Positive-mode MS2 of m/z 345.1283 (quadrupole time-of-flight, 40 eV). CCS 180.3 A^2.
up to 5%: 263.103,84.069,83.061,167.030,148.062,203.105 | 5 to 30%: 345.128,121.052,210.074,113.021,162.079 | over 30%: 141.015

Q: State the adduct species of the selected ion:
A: [M+H]+
Q: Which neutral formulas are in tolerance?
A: C18H17F5O (+3.1 ppm), C16H14F2N6O (+3.8 ppm), C16H22F2N2S2 (+5.2 ppm); 78 CHNOPSFCl formulas within 10 ppm
Q: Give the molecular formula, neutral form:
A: C16H14F2N6O
Q: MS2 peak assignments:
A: 210.074 C11H10F2NO+, 141.015 C7H3F2O+
Q: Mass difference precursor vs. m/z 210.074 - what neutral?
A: C5H5N5
Q: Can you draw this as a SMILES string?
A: O=C(c1ccc(F)c(F)c1)N1CCN(c2ccc3nncn3n2)CC1
